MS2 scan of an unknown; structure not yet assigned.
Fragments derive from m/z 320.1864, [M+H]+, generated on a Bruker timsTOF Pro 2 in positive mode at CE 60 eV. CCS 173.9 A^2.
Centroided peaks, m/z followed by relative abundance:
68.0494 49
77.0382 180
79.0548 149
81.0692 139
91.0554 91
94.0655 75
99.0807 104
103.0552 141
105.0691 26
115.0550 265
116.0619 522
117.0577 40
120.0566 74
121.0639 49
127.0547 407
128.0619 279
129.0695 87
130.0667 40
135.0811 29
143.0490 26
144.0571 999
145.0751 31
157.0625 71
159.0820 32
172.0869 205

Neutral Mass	319.1784
Formula	C18H25NO4
Groups	amide; alcohol; methoxy; benzene ring; pyrrolidine
Smiles	COc1cccc(C2CC(O)CN2C(=O)C2OC(C)CC2C)c1
